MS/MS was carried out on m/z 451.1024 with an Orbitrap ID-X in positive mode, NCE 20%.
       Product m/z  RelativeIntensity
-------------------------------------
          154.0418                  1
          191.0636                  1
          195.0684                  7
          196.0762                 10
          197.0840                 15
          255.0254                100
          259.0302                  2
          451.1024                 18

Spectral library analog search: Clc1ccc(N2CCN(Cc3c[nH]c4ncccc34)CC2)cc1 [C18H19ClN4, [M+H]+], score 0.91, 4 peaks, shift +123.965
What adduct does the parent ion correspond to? [M+H]+
Candidate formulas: C20H23ClN4O2S2 (+0.1 ppm), C19H15N8O4P (-0.6 ppm), C17H22Cl2F2N6S (-4.6 ppm); 182 CHNOPSFCl formulas within 5 ppm
Give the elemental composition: C20H23ClN4O2S2
How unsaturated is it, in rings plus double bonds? 11
Functional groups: aniline nitrogen; sulfonamide; benzene ring; piperazine; thiophene; pyrazole; aryl chloride
Report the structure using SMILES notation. Cc1cc(-c2c(C)sc(C)c2S(=O)(=O)N2CCN(c3cccc(Cl)c3)CC2)n[nH]1
Structure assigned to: 1-(3-CHLOROPHENYL)-4-{[2,5-DIMETHYL-4-(3-METHYL-1H-PYRAZOL-5-YL)THIOPHEN-3-YL]SULFONYL}PIPERAZINE
